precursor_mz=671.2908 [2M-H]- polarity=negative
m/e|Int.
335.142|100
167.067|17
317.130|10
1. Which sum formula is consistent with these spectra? C17H21FN2O4
2. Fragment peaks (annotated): 335.142 C17H20FN2O4-; 317.130 C17H18FN2O3-
3. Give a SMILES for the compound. CC(=O)Nc1cc(NC(=O)CC2(C(=O)O)CCCCC2)ccc1F
4. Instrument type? Bruker timsTOF Pro 2
5. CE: 40 eV
6. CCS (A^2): 241.5
